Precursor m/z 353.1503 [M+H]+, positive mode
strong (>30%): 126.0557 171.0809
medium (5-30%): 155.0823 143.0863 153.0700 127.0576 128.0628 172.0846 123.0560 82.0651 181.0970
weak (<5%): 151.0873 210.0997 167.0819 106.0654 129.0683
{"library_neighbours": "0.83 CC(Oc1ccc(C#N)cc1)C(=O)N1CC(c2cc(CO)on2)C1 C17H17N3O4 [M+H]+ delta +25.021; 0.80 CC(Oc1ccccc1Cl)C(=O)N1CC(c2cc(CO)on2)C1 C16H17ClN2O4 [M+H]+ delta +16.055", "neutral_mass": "352.1423", "formula": "C20H20N2O4", "precursor_ion": "C20H21N2O4+", "fragments": "171.0809 C12H11O+, 155.0823 C7H11N2O2+, 153.0700 C12H9+, 143.0863 C11H11+, 126.0557 C6H8NO2+", "smiles": "CC(Oc1cccc2ccccc12)C(=O)N1CC(c2cc(CO)on2)C1", "instrument": "Bruker timsTOF Pro 2", "collision_energy": "40 eV", "ccs": "188.5"}
